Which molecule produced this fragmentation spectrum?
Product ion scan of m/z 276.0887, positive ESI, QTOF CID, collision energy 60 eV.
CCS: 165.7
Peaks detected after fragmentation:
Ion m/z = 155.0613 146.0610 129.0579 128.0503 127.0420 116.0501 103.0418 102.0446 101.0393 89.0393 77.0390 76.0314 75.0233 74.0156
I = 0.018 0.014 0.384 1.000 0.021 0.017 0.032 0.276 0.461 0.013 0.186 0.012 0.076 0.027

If [M+H]+ is correct, the neutral compound is 276.0887 - 1.0073 = 275.0814 Da.
Taking C15H9N5O from the 29 candidates at 10 ppm (+2.6 ppm error, RDBE 14).
Candidate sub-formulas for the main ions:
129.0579 C9H7N+, loss of C6H3N4O
128.0503 C9H6N+, loss of C6H4N4O
77.0390 C6H5+, loss of C9H5N5O; phenyl
Final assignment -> 4-[3-(pyrazin-2-yl)-1,2,4-oxadiazol-5-yl]isoquinoline, C15H9N5O, c1ccc2c(-c3nc(-c4cnccn4)no3)cncc2c1
